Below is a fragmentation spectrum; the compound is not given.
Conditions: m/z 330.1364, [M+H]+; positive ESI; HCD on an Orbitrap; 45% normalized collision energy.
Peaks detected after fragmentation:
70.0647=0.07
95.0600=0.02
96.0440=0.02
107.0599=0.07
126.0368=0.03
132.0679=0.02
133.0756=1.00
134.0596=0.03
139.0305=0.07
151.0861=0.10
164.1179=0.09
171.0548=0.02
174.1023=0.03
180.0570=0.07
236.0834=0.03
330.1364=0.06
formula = C18H20ClN3O
groups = amide, aniline nitrogen, benzene ring, pyridine, aryl chloride
smiles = CN(C(=O)CCc1cccc(Cl)c1)C1CN(c2ccccn2)C1
